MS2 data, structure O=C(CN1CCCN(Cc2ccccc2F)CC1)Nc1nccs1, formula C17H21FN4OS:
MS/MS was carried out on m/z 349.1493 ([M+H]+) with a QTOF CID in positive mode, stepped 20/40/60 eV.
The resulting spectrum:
[349.1502 100](C17H22FN4OS+)  [249.1406 2](C14H18FN2O+)  [221.1459 56](C13H18FN2+)  [190.1036 2](C12H13FN+)  [178.1033 6](C11H13FN+)  [176.0881 3](C11H11FN+)  [166.1033 2](C10H13FN+)  [164.0879 10](C10H11FN+)  [152.0878 8](C9H11FN+)  [109.0458 46](C7H6F+)  [84.0818 4](C5H10N+)
